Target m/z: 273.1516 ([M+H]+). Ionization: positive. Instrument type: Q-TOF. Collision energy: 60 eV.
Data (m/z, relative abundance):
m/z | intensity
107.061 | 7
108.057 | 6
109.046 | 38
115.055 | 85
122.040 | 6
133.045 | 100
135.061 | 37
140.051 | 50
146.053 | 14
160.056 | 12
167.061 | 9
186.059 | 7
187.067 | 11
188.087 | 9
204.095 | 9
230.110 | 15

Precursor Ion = C15H18FN4+
Fragments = 230.110 C13H13FN3+, 204.095 C11H11FN3+, 187.067 C11H8FN2+, 167.061 C11H7N2+, 109.046 C7H6F+
Formula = C15H17FN4
Groups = secondary amine, aniline nitrogen, benzene ring, piperazine, pyrimidine, aryl fluoride
Smiles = Cc1cnc(N2CCNCC2)nc1-c1ccccc1F
